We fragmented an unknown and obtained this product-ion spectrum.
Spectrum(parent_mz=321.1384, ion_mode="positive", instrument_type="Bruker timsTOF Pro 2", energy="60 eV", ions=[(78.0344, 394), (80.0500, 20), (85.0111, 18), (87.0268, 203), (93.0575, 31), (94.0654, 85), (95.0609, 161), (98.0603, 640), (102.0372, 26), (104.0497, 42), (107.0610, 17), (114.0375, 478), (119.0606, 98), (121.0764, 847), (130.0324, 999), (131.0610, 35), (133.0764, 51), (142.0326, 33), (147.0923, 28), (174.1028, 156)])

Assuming [M+H]+, subtracting the adduct gives 321.1384 - 1.0073 = 320.1311 Da for the neutral.
49 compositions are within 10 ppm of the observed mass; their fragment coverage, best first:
C15H20N4O2S +1.3 ppm, 100%
C12H21FN4O3S -2.2 ppm, 95%
C13H25N2O3PS -3.8 ppm, 95%
C14H25ClN2O2S -4.4 ppm, 90%
Top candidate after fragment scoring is C15H20N4O2S at +1.3 ppm with RDBE 8.
Fragment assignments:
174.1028 C10H12N3+, loss of C5H9NO2S
130.0324 C5H8NOS+, loss of C10H13N3O
121.0764 C7H9N2+, loss of C8H12N2O2S
114.0375 C5H8NS+, loss of C10H13N3O2
98.0603 C5H8NO+, loss of C10H13N3OS
95.0609 C5H7N2+, loss of C10H14N2O2S
78.0344 C5H4N+, loss of C10H17N3O2S
Suggested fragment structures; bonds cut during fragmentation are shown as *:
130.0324 *n1c(C)c(C)sc1=O
121.0764 *CCNc1ccccn1
98.0603 *CCNC(=O)CC*
95.0609 *Nc1ccccn1
Identified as Cc1sc(=O)n(CCC(=O)NCCNc2ccccn2)c1C (molecular formula C15H20N4O2S).
